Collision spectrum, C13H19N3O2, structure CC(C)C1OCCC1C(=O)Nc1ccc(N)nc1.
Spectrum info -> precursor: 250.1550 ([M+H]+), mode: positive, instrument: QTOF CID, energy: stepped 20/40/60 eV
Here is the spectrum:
**abundant** 136.0516 [C6H6N3O+] 250.1558 [C13H20N3O2+]
**less abundant** 91.0301 [C5H3N2+] 93.0458 [C5H5N2+] 110.0722 [C5H8N3+] 119.0249 [C6H3N2O+] 137.0486 232.1452 [C13H18N3O+]
CCS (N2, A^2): 165.9
